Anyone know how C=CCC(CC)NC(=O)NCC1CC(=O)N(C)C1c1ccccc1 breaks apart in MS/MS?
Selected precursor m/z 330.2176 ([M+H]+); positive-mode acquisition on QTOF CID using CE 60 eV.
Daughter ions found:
s [> 30 %]: 91.0547 [C7H7+] 129.0705 [C10H9+] 131.0862 [C10H11+]
m [5–30 %]: 115.0549 [C9H7+] 117.0703 [C9H9+] 127.0552 [C10H7+] 128.0623 [C10H8+] 145.0655 [C10H9O+]
